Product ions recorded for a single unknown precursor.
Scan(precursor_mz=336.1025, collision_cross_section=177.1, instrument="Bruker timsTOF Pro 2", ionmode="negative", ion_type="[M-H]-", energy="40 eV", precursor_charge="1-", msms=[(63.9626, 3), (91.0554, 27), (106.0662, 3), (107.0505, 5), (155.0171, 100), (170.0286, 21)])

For [M-H]- the neutral molecule weighs 336.1025 + 1.0073 = 337.1098.
How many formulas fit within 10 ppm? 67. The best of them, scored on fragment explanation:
C15H19N3O4S +0.4 ppm, 100%
C12H20FN3O5S -2.9 ppm, 100%
C10H20ClN7O2S +3.0 ppm, 100%
C9H20N7O3PS +3.5 ppm, 100%
C13H24NO5PS -4.5 ppm, 100%
Fragment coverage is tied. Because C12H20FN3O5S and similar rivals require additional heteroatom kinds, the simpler C15H19N3O4S is chosen (+0.4 ppm; RDBE 8).
Can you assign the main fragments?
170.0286 C7H8NO2S-, loss of C8H10N2O2
155.0171 C7H7O2S-, loss of C8H11N3O2
91.0554 C7H7-, loss of C8H11N3O4S
63.9626 O2S-, loss of C15H18N3O2
Structure: Cc1ccc(S(=O)(=O)NC(C(=O)O)c2c(C)nn(C)c2C)cc1 (C15H19N3O4S).
